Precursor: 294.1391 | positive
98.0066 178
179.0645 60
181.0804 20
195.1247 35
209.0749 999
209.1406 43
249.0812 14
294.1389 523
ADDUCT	[M+H]+
CANDIDATE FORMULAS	C13H19N5OS (+2.7 ppm), C10H17F6N3 (-2.9 ppm), C12H23NO5S (+7.3 ppm), C7H19ClF3N7 (-8.3 ppm), C17H21ClFN (-9.7 ppm); 22 CHNOPSFCl formulas within 10 ppm
FORMULA	C13H19N5OS
SMILES	CN(C)c1noc(C2CCN(Cc3cncs3)CC2)n1
INSTRUMENT	Bruker timsTOF Pro 2
COLLISION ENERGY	20 eV
CCS	166.0
